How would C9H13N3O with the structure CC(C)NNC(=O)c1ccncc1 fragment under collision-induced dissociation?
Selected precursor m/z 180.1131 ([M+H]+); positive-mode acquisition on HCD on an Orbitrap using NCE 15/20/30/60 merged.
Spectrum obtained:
intense [over 30%]: 79.041; 138.066; 180.113
moderate [5 to 30%]: 51.023; 78.034; 80.049; 93.044; 121.039
